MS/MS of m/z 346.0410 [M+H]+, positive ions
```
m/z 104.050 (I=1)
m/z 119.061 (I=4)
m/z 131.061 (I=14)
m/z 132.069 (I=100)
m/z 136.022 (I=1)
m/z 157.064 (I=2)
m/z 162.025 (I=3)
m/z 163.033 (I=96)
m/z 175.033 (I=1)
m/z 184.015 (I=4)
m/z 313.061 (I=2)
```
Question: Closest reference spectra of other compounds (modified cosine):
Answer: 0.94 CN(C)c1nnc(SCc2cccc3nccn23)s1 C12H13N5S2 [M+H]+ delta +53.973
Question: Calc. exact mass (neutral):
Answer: 345.0330
Question: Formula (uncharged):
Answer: C12H10F3N5S2
Question: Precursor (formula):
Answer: C12H11F3N5S2+
Question: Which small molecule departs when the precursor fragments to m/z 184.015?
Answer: C8H6N2S
Question: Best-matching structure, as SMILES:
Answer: FC(F)(F)CNc1nnc(SCc2cccc3nccn23)s1
Question: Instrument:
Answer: Bruker timsTOF Pro 2
Question: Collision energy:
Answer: 40 eV
Question: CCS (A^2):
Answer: 172.6
